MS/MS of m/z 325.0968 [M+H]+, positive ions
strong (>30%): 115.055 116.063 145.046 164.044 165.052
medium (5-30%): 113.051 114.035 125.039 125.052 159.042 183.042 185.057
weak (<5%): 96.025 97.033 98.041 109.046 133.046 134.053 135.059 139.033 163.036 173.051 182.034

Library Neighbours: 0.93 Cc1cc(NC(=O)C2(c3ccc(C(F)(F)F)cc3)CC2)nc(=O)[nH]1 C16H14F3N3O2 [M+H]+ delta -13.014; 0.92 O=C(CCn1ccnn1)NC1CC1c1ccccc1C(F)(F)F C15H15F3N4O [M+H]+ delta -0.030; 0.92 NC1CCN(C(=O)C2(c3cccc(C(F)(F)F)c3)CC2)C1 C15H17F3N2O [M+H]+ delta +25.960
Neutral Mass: 324.0886
Candidate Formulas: C13H22ClFN2S2 (-0.5 ppm), C12H14FN6O2P (-1.4 ppm), C16H12F4N2O (+2.9 ppm), C18H13FN2O3 (-4.6 ppm), C10H15ClF2N6O2 (-5.5 ppm); 72 CHNOPSFCl formulas within 10 ppm
Formula: C16H12F4N2O
Smiles: O=C(Nc1ccncc1F)C1(c2ccc(C(F)(F)F)cc2)CC1
Instrument: Bruker timsTOF Pro 2
Collision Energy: 60 eV
Ccs: 173.7
